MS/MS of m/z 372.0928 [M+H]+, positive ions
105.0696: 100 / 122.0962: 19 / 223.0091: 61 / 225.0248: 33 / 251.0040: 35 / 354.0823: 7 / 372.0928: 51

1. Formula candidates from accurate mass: C17H20ClFNO3P (+0.5 ppm), C17H11F6N3 (-0.5 ppm), C11H19ClF5N3OS (-0.6 ppm), C19H18ClN3OS (-1.0 ppm), C14H15F2N5O3S (-2.3 ppm); 64 CHNOPSFCl formulas within 5 ppm
2. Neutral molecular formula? C19H18ClN3OS
3. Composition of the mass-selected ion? C19H19ClN3OS+
4. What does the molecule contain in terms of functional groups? amide, aniline nitrogen, benzene ring, thiazole, aryl chloride
5. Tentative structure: C(=O)(Cc1csc(Nc2cccc(Cl)c2)n1)NCCc1ccccc1
6. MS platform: Orbitrap ID-X
7. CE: 30% (normalized)
